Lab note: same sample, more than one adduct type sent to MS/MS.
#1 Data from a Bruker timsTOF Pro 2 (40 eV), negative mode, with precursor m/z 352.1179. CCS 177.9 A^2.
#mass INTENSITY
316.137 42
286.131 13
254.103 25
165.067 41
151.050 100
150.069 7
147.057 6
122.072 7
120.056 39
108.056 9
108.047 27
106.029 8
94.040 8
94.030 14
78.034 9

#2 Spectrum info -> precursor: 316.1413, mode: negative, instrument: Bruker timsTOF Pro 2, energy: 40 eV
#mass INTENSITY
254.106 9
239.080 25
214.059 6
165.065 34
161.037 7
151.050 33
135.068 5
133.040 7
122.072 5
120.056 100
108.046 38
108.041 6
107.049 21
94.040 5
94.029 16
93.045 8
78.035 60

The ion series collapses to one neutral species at 317.1485 from 352.1179 as [M+Cl]-, 317.1486 from 316.1413 as [M-H]-.
formula	C15H19N5O3
fragments	from the [M+Cl]- precursor, 165.067 C8H9N2O2-, 151.050 C7H7N2O2-, 120.056 C6H6N3-, 108.047 C6H6NO-, 94.030 C5H4NO-
smiles	COc1ncccc1C(=O)N(C)CC1OCCC1c1ncn[nH]1
